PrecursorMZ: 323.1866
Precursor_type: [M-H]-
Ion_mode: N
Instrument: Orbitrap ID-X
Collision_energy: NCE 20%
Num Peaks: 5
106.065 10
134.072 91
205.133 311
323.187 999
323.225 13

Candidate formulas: C13H29ClN4O3 (+3.3 ppm), C19H24N4O (-3.5 ppm), C12H29N4O4P (+3.8 ppm); 13 CHNOPSFCl formulas within 5 ppm. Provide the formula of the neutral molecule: C19H24N4O. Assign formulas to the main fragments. 205.133 C12H17N2O-, 134.072 C7H8N3-. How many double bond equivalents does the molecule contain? 10. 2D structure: CCC(Nc1ccc(C)cc1C)C(=O)NN=Cc1cccc(C)n1.
